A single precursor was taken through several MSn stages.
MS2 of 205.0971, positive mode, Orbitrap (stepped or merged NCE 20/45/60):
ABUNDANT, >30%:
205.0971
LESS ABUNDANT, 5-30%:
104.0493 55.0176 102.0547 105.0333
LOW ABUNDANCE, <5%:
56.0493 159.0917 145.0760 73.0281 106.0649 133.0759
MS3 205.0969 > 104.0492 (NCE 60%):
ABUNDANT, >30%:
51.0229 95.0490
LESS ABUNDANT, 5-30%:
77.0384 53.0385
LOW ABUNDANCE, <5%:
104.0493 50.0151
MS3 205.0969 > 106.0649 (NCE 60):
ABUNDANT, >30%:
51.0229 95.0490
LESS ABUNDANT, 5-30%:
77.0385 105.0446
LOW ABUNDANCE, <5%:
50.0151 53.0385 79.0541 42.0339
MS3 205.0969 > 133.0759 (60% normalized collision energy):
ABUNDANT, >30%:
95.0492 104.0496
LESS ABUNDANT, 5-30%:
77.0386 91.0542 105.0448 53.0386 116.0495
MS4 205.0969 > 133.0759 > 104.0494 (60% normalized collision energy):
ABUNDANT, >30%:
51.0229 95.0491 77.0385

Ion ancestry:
C11H13N2O2+ -(C4H7NO2)-> C7H6N+
C11H13N2O2+ -(C4H5NO2)-> C7H8N+
C11H13N2O2+ -(C3H4O2)-> C8H9N2+ -(CH3N)-> C7H6N+
adduct: [M+H]+
formula: C11H12N2O2
smiles: O=C(O)C1CN=C(c2ccccc2)NC1
